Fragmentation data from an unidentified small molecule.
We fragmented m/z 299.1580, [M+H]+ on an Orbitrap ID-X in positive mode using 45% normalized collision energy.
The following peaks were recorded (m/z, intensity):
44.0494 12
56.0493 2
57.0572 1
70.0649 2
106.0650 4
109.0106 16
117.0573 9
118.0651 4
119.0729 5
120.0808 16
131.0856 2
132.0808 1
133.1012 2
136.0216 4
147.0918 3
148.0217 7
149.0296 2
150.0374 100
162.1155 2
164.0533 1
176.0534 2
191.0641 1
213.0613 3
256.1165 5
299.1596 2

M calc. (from [M+H]+): 299.1580 - 1.0073 = 298.1507 Da
Mass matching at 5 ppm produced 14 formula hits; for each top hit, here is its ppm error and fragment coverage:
C18H22N2S +1.2 ppm, 100%
C10H18N8O3 +1.8 ppm, 90%
C8H20F2N8S +2.5 ppm, 26%
C15H23FN2OS -2.6 ppm, 99%
C15H20F2N2O2 +4.8 ppm, 32%
Result: C18H22N2S (+1.2 ppm, RDBE 9). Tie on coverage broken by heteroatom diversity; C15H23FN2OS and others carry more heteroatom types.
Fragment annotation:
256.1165 C16H18NS+, loss of C2H5N
150.0374 C8H8NS+, loss of C10H15N
148.0217 C8H6NS+, loss of C10H17N
120.0808 C8H10N+, loss of C10H13NS
119.0729 C8H9N+, loss of C10H14NS
117.0573 C8H7N+, loss of C10H16NS
109.0106 C6H5S+, loss of C12H18N2
106.0650 C7H8N+, loss of C11H15NS
44.0494 C2H6N+, loss of C16H17NS
Everything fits Vortioxetine, C18H22N2S, SMILES Cc1ccc(Sc2ccccc2N2CCNCC2)c(C)c1.
